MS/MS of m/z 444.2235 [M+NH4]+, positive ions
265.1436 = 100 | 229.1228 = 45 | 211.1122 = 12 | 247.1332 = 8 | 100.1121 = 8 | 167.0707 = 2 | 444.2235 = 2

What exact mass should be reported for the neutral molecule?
426.1890
Formula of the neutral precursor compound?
C21H30O9
Ion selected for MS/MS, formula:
C21H34NO9+
What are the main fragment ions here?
265.1436 C15H21O4+, 229.1228 C15H17O2+, 211.1122 C15H15O+
Which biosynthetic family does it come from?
Terpenoids; Sesquiterpenoids
Functional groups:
lactone, alcohol, glycoside
Structure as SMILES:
C=C1C(=O)OC2C1CCC(C)(O)C1CC(OC3OC(CO)C(O)C(O)C3O)C(=C)C21
Producer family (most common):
Asteraceae
Instrument:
Orbitrap ID-X
CE:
NCE 15
